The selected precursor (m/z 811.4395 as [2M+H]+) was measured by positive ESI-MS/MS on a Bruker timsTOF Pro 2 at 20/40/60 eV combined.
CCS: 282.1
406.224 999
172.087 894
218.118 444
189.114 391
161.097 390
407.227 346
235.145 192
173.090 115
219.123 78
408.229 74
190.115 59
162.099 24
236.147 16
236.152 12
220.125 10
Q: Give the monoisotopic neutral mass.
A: 405.2165
Q: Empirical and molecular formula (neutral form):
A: C23H27N5O2
Q: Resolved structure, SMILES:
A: c1ncn(-c2ccc(C(C)NC(=O)CNC(=O)c3ccc(C(C)(C)C)cc3)cc2)n1
